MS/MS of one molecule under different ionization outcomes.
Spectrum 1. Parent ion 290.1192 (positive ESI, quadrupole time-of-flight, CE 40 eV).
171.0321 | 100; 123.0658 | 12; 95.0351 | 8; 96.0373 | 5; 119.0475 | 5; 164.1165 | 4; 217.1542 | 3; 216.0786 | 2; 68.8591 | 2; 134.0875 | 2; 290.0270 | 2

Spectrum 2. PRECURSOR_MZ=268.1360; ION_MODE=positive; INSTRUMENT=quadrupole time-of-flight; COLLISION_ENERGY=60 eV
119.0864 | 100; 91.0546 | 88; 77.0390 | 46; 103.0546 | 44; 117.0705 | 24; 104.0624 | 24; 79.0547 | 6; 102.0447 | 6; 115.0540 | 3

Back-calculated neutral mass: 267.1300 from 290.1192 as [M+Na]+, 267.1287 from 268.1360 as [M+H]+.
Question: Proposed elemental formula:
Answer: C14H21NO2S
Question: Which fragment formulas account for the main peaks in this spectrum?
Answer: from the [M+Na]+ precursor, 171.0321 C5H10NNaO2S+, 123.0658 C5H10NNaO+, 95.0351 C3H6NNaO+
Question: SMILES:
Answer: CCCNC(=O)CS(=O)Cc1cc(C)ccc1C
